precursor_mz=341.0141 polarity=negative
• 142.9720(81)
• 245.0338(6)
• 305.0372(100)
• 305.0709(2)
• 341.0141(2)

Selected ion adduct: [M+Cl]-. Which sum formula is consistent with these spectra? C12H11ClN6S. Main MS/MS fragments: 305.0372 C12H10ClN6S-, 142.9720 C6H4ClS-. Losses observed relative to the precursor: ClH (hydrogen chloride) to 305.0372. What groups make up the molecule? thioether; benzene ring; aryl chloride. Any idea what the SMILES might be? Clc1ccc(SCCNc2ccc3nnnn3n2)cc1. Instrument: Orbitrap ID-X. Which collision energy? 20% (normalized).
